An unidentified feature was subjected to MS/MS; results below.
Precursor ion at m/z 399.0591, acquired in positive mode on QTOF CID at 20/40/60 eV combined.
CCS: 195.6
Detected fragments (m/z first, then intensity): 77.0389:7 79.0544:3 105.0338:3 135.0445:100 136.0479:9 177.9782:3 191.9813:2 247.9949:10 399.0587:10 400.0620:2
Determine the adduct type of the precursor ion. [M+H]+. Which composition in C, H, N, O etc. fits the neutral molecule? C18H14N4O3S2. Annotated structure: O=C(CSc1nnc2sc3ccccc3n12)NCc1ccc2c(c1)OCO2.
